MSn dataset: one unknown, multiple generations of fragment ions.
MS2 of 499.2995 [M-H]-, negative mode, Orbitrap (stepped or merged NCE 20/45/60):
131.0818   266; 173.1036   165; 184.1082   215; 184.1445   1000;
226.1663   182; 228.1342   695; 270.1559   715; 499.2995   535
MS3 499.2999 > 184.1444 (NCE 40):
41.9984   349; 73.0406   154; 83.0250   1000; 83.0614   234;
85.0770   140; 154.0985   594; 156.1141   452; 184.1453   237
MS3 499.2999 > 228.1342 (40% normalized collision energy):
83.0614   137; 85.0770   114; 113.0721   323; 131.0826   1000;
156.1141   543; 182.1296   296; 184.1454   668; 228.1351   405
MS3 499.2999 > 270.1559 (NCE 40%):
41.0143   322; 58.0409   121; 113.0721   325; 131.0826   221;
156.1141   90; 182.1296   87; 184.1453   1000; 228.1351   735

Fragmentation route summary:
C21H39N8O6- -(C12H21N5O5)-> C9H18N3O-
C21H39N8O6- -(C11H21N5O3)-> C10H18N3O3-
C21H39N8O6- -(C10H19N3O3)-> C11H20N5O3-
Which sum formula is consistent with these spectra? C21H40N8O6
SMILES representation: CC(O)C(N)C(=O)NC(CCCCN)C(=O)N1CCCC1C(=O)NC(CCCN=C(N)N)C(=O)O
Name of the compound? Tuftsin
